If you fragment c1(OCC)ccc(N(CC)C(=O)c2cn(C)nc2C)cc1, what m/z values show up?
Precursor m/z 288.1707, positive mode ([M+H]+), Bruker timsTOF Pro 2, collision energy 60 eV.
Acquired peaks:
77.040 (54, C6H5+), 81.035 (192), 82.030 (543), 90.035 (85), 91.055 (96, C7H7+), 93.034 (66, C6H5O+), 94.042 (57), 95.062 (86, C5H7N2+), 96.070 (58, C5H8N2+), 107.037 (191, C6H5NO+), 108.045 (395, C6H6NO+), 119.062 (58), 123.056 (999, C6H7N2O+), 133.040 (46, C7H5N2O+), 135.033 (196), 136.039 (102), 136.077 (67, C8H10NO+), 147.057 (137, C8H7N2O+), 148.064 (109, C8H8N2O+), 164.072 (48, C9H10NO2+)
CCS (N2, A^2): 172.1
